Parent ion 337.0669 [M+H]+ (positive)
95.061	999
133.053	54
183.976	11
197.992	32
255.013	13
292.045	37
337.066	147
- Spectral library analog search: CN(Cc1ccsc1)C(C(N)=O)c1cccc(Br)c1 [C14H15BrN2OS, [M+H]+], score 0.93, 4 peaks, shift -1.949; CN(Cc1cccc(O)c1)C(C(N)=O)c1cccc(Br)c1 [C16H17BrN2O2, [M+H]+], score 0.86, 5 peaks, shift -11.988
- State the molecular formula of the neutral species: C14H17BrN4O
- Proposed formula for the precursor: C14H18BrN4O+
- What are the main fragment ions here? 292.045 C13H15BrN3+; 197.992 C8H9BrN+; 95.061 C5H7N2+
- Propose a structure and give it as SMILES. Cn1ccnc1CN(C)C(C(N)=O)c1cccc(Br)c1
- Instrument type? Bruker timsTOF Pro 2
- Which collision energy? 20/40/60 eV combined
